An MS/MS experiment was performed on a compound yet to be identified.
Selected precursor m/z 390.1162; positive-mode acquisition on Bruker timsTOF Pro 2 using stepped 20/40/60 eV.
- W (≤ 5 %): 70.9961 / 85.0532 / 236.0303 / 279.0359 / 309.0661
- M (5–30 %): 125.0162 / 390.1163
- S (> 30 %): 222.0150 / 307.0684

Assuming [M+H]+, subtracting the adduct gives 390.1162 - 1.0073 = 389.1089 Da for the neutral.
10 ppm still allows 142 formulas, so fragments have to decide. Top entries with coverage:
C14H21FN5O3PS +0.6 ppm, 100%
C16H19N7OS2 -0.8 ppm, 100%
C10H18F3N7O4S -1.0 ppm, 100%
C13H17F2N7O3S +1.9 ppm, 100%
C18H20ClN5OS +3.1 ppm, 100%
Explained-intensity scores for C18H20ClN5OS and C16H19N7OS2 are indistinguishable; the molecular formula is C18H20ClN5OS (+3.1 ppm, RDBE 11).
Breaking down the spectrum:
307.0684 C15H16ClN2OS+, loss of C3H5N3
279.0359 C13H12ClN2OS+, loss of C5H9N3
222.0150 C11H9ClNS+, loss of C7H12N4O
125.0162 C5H5N2S+, loss of C13H16ClN3O
Cleaved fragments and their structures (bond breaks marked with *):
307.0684 *C1COCCN1Cc1csc(Cc2ccc(Cl)cc2)n1
279.0359 *OCCN(*)Cc1csc(Cc2ccc(Cl)cc2)n1
222.0150 *Cc1csc(Cc2ccc(Cl)cc2)n1
Verdict: c1(Cc2nc(CN3CCOCC3c3ncnn3C)cs2)ccc(Cl)cc1 (formula C18H20ClN5OS).
